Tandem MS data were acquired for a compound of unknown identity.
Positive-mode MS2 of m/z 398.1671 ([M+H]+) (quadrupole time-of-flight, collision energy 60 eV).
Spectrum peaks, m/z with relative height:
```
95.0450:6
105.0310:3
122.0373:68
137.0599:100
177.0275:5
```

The [M+H]+ assignment implies a neutral mass of 398.1671 - 1.0073 = 397.1598 Da.
Accurate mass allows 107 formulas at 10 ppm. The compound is C19H22F3N3O3 (-3.8 ppm, 9 rings plus double bonds).
Peak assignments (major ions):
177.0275 C6H4F3N2O+, loss of C13H19NO2
137.0599 C8H9O2+, loss of C11H14F3N3O
Output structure COc1ccc(CNC(=O)c2cnn(CC(F)(F)F)c2)cc1OC1CCCC1, formula C19H22F3N3O3.
